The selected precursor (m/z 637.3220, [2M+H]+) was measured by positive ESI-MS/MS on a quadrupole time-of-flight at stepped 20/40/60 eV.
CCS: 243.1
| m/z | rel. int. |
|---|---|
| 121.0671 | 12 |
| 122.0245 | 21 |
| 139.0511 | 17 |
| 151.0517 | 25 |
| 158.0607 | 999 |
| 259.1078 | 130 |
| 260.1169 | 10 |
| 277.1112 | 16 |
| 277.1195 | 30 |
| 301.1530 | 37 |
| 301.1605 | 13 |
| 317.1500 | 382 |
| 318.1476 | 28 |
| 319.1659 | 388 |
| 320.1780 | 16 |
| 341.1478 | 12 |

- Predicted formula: C17H22N2O4
- Which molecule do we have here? 6-[3-(propan-2-yloxy)pyridine-2-carbonyl]-6-azaspiro[2.5]octane-1-carboxylic acid
- Which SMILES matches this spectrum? c1cnc(C(=O)N2CCC3(CC2)CC3C(=O)O)c(OC(C)C)c1
